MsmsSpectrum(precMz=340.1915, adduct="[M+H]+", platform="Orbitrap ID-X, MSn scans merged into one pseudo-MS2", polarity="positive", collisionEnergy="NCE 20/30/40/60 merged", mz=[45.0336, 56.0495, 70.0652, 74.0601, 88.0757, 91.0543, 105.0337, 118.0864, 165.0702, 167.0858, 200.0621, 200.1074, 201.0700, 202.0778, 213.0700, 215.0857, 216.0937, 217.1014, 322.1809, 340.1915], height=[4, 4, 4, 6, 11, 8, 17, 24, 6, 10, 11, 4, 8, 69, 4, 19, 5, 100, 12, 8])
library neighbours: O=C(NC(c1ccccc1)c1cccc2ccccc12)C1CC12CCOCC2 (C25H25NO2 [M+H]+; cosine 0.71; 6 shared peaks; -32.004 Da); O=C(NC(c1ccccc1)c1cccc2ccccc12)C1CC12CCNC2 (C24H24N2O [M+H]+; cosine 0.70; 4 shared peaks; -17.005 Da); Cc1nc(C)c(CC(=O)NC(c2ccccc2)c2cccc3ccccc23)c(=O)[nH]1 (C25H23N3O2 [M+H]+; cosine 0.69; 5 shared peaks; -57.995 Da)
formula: C21H25NO3
smiles: OCCN(CC#CCC(O)(c1ccccc1)c1ccccc1)CCO
name: 5-[bis(2-hydroxyethyl)amino]-1,1-diphenylpent-3-yn-1-ol
